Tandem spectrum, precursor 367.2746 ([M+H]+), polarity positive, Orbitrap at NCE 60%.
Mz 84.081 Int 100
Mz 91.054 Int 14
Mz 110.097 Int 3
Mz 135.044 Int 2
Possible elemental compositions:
C16H36ClFN6 (-0.2 ppm), C24H34N2O (+0.6 ppm), C22H39O2P (-3.9 ppm), C23H39ClO (-4.4 ppm); 10 CHNOPSFCl formulas within 5 ppm
Proposed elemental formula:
C24H34N2O
Parent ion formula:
C24H35N2O+
Key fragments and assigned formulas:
110.097 C7H12N+; 91.054 C7H7+; 84.081 C5H10N+
Diagnostic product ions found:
91.054 = benzyl/tropylium
Compound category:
Benzenoids > Benzene and substituted derivatives > Phenylmethylamines
SMILES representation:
CC(C)COCC(CN(Cc1ccccc1)c1ccccc1)N1CCCC1
Can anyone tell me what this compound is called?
bepridil
